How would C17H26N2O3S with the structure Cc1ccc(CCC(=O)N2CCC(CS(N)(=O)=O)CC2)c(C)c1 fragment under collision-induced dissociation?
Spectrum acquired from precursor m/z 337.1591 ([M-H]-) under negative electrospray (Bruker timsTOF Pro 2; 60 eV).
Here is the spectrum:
S (over 30%): [61.971 [NOS-], 63.962 [O2S-], 78.973 [HNO2S-], 79.981 [H2NO2S-]]
W (up to 5%): [177.075]
